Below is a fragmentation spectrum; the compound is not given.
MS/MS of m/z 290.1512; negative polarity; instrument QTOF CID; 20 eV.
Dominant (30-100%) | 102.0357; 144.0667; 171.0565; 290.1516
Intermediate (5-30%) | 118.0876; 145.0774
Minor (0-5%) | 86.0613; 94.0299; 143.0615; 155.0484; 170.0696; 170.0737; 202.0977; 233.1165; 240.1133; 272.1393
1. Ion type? [M-H]-
2. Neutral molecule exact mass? 291.1583
3. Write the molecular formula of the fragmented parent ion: C15H20N3O3-
4. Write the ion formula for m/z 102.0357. C7H4N-
5. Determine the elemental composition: C15H21N3O3
6. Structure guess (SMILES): COCC(C)(O)CNC(=O)NC(C)c1cccc(C#N)c1
